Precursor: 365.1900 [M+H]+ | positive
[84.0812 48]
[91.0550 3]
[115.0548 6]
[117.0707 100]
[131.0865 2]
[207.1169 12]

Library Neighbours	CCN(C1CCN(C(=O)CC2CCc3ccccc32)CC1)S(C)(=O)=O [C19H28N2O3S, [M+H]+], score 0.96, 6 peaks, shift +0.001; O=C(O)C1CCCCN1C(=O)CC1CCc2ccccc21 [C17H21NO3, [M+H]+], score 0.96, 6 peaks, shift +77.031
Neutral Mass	364.1821
Formula	C19H28N2O3S
Diagnostic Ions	91.0550 = benzyl/tropylium, 84.0812 = tetrahydropyridinium (piperidine type)
Smiles	CCCS(=O)(=O)NC1CCN(C(=O)CC2CCc3ccccc32)CC1
Instrument	Bruker timsTOF Pro 2
Collision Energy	40 eV
Ccs	188.9
